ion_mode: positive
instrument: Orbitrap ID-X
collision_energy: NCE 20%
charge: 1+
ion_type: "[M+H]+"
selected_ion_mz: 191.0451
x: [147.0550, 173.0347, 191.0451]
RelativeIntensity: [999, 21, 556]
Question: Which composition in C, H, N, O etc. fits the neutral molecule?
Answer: C9H6N2O3
Question: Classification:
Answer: Organoheterocyclic compounds > Diazanaphthalenes
Question: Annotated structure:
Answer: O=C(O)c1c[nH]c2ccncc2c1=O
Question: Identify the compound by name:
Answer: 4-HYDROXY-1,6-NAPHTHYRIDINE-3-CARBOXYLIC ACID
